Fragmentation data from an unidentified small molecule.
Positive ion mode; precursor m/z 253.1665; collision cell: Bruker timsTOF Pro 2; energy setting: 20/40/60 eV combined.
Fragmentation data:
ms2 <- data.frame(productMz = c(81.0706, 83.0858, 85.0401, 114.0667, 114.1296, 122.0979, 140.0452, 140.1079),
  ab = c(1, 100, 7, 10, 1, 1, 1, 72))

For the [M+H]+ case the neutral comes to 253.1665 - 1.0073 = 252.1592 Da.
6 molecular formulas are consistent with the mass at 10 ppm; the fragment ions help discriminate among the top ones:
C12H20N4O2 +2.4 ppm, 100%
C10H25N2O3P -4.2 ppm, 58%
C7H21ClN8 +5.8 ppm, 53%
Looks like C12H20N4O2 is the answer: fragments fit, +2.4 ppm, RDBE 5.
MS2 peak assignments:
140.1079 C8H14NO+, loss of C4H7N3O
114.0667 C4H8N3O+, loss of C8H13NO
85.0401 C3H5N2O+, loss of C9H16N2O
83.0858 C6H11+, loss of C6H10N4O2
The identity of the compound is N(Cc1nc(C)no1)C(=O)N(C)C1CCCCC1, formula C12H20N4O2.
